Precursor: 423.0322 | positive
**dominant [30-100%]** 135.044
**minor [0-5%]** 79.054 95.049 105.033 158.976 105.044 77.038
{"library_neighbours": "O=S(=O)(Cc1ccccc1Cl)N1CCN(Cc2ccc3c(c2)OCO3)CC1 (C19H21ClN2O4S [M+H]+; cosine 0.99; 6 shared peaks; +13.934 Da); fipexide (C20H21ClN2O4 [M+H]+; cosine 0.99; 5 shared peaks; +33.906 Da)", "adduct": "[M+H]+", "formula": "C19H16Cl2N2O3S", "fragments": "135.044 C8H7O2+; 79.054 C6H7+", "diagnostic_ions": "135.044 = methylenedioxybenzyl or methoxybenzoyl", "smiles": "OCc1cnc(SCc2ccc(Cl)cc2Cl)n1Cc1ccc2c(c1)OCO2", "instrument": "Orbitrap ID-X", "collision_energy": "NCE 60%"}
